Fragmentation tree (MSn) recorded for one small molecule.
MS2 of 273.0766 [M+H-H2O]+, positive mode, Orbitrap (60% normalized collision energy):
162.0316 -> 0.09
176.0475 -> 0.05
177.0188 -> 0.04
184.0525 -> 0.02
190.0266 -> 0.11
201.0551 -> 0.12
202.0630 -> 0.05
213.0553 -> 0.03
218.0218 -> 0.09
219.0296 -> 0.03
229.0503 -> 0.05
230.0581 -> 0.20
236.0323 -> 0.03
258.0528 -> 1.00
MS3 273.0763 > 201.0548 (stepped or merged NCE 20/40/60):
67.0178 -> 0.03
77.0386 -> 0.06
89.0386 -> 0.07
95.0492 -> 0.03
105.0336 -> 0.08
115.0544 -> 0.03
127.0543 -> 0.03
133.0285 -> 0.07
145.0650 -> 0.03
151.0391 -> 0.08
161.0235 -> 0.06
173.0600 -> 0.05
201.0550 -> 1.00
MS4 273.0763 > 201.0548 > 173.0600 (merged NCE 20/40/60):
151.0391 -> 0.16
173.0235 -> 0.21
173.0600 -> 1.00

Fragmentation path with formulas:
C15H13O5+ -(C3H4O2)-> C12H9O3+ -(CO)-> C11H9O2+
FORMULA: C15H14O6
SMILES: COc1cc(O)cc2cc3c(c(O)c12)C(=O)CC(C)(O)O3
NAME: O8-Demethylfonsecin B
